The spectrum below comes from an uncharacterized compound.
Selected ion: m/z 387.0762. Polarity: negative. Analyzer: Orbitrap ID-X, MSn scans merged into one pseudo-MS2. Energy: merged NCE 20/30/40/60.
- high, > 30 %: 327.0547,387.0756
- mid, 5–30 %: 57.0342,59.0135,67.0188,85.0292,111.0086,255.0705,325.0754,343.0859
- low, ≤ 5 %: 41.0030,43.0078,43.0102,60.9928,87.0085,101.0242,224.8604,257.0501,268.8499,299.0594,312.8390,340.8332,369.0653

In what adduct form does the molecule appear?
[M-H]-
Best-fit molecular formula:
C18H22Cl2O5
Can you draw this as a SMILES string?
O=C(O)CC1(O)CC(CCCCCCc2ccc(Cl)cc2Cl)OC1=O
